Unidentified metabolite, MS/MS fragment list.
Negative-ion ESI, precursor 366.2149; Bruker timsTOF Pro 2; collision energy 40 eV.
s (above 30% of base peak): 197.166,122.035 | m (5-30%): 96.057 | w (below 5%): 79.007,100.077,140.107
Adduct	[M+HCOO]-
Neutral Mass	321.2165
Precursor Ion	C17H28N5O4-
Fragments	197.166 C11H21N2O-, 122.035 C5H4N3O-, 96.057 C4H6N3-
Formula	C16H27N5O2
Rdbe	6
Groups	amide; piperazine
Smiles	CC1CN(C(=O)C(C)(C)C)CC(C)N1C(=O)Cc1cnnn1C
